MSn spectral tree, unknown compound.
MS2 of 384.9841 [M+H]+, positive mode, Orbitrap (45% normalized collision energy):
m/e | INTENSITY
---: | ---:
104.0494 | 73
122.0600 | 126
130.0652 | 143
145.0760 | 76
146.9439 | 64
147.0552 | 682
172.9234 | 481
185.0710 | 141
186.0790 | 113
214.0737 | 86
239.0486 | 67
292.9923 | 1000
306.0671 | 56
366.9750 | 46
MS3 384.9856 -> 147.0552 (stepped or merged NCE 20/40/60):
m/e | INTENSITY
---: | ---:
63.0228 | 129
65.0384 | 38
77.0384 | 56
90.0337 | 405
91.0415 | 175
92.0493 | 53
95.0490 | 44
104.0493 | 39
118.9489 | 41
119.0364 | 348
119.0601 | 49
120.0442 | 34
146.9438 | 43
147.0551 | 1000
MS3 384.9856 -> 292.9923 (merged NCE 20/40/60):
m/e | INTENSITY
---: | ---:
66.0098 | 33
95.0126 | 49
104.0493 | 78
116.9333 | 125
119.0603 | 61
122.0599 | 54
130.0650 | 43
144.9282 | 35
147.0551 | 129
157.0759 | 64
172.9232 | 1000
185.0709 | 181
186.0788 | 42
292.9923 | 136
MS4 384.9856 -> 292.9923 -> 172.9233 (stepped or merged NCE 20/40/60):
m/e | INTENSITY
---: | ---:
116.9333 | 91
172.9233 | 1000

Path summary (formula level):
C14H14BrN2O4S+ -(C6H7BrO3S)-> C8H7N2O+
C14H14BrN2O4S+ -(C2H4O2S)-> C12H10BrN2O2+ -(C7H8N2)-> C5H2BrO2+
FORMULA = C14H13BrN2O4S
SMILES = O=C(Nc1cccc(N2CCCS2(=O)=O)c1)c1ccc(Br)o1
